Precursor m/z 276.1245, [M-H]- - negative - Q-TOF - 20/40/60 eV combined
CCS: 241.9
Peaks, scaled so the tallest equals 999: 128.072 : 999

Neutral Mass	277.1314
Fragments	128.072 C6H10NO2-
Formula	C15H19NO4
Smiles	O=C(NCC(C(=O)O)c1ccccc1)C1CCCOC1
